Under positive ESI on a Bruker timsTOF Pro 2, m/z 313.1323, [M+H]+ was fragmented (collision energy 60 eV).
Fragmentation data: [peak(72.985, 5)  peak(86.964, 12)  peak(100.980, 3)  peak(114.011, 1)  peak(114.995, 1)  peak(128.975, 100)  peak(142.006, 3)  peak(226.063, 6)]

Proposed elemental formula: C15H21ClN2O3. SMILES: O=C(c1ccoc1Cl)N1CCCCC1CN1CCOCC1. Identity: 4-{[1-(2-chlorofuran-3-carbonyl)piperidin-2-yl]methyl}morpholine.
